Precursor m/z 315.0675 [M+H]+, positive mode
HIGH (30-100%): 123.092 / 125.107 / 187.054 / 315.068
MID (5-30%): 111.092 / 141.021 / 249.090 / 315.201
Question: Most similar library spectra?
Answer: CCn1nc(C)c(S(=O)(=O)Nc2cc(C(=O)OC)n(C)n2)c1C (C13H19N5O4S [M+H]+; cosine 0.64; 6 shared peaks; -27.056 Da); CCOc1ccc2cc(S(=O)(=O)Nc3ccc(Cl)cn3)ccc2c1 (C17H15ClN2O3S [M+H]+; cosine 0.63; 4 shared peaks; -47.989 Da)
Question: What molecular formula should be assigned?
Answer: C12H15ClN4O2S
Question: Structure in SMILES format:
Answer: S(=O)(=O)(Nc1ncccc1Cl)c1c(C)nn(CC)c1C
Question: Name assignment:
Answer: N-(3-chloropyridin-2-yl)-1-ethyl-3,5-dimethyl-1H-pyrazole-4-sulfonamide
Question: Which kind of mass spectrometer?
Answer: Orbitrap ID-X
Question: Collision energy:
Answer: NCE 20
